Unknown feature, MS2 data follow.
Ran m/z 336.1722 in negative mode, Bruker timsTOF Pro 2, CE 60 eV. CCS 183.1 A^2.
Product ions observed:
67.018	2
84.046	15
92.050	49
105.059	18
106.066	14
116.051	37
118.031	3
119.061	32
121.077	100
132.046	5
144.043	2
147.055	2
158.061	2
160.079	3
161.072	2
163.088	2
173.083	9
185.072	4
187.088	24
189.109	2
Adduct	[M-H]-
Neutral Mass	337.1790
Fragments	187.088 C11H11N2O-; 121.077 C7H9N2-; 119.061 C7H7N2-; 116.051 C8H6N-; 106.066 C7H8N-; 105.059 C7H7N-; 92.050 C6H6N-; 84.046 C4H6NO-
Formula	C20H23N3O2
Rdbe	11
Smiles	Cc1ccccc1NCC(=O)NCc1cccc(NC(=O)C2CC2)c1
